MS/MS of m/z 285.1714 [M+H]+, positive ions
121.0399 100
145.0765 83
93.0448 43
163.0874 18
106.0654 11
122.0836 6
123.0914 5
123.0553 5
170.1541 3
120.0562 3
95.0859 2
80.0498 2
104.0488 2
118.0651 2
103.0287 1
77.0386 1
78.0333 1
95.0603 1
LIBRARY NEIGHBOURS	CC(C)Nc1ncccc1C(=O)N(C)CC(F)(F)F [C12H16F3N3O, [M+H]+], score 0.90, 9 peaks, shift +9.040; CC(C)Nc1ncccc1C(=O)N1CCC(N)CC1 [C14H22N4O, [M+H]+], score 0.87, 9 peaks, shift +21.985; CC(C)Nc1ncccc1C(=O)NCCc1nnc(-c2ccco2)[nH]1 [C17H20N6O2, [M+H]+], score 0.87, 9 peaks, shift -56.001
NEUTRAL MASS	284.1637
FORMULA	C16H20N4O
RDBE	9
SMILES	CC(C)Nc1ncccc1C(=O)NC(C)c1ccncc1
INSTRUMENT	Bruker timsTOF Pro 2
COLLISION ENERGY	40 eV
CCS	175.4
